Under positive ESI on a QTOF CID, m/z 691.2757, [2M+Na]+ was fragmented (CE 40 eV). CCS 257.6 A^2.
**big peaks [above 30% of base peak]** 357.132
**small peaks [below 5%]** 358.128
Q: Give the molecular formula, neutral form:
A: C19H18N4O2
